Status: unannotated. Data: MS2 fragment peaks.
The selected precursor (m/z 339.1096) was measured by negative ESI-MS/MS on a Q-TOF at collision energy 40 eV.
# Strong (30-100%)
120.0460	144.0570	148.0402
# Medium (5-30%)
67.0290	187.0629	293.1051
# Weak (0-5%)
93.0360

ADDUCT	[M+HCOO]-
NEUTRAL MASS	294.1117
NEUTRAL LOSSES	CH2O2 (formic acid from the adduct) to 293.1051
FORMULA	C16H14N4O2
RDBE	12
SMILES	O=C(NCc1cccc(O)c1)c1ccc(-n2cccn2)nc1
NAME	N-[(3-hydroxyphenyl)methyl]-6-(1H-pyrazol-1-yl)pyridine-3-carboxamide
